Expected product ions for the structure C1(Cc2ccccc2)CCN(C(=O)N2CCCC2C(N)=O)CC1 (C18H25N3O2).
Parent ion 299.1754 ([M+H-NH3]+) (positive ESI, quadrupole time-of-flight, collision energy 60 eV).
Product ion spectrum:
**minor [below 5%]** 65.0388,105.0704,129.0691,131.0857
**intermediate [5-30%]** 115.0555,117.0706
**dominant [above 30% of base peak]** 91.0550
CCS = 174.4
